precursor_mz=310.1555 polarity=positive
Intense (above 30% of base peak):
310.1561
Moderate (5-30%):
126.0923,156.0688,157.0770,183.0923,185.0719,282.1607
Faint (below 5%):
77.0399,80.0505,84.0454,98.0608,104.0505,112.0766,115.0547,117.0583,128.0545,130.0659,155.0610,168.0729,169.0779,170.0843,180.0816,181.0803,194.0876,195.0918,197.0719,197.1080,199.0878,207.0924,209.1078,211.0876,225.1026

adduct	[M+H]+
neutral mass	309.1477
formula	C18H19N3O2
precursor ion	C18H20N3O2+
smiles	O=C(c1cnnc(-c2ccccc2)c1)N1CCCOCC12CC2
name	4-(6-phenylpyridazine-4-carbonyl)-8-oxa-4-azaspiro[2.6]nonane
instrument	Bruker timsTOF Pro 2
collision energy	20/40/60 eV combined
ccs	173.5
